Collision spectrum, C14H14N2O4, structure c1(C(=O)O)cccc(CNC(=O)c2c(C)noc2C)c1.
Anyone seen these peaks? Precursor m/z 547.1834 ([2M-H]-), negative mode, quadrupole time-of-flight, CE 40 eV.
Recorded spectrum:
> 30 %	273.088 [C14H13N2O4-]
5–30 %	96.045 [C5H6NO-], 138.043 [C6H6N2O2-], 229.098 [C13H13N2O2-]
≤ 5 %	104.050 [C7H6N-], 132.045 [C8H6NO-]
Ion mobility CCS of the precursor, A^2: 225.3
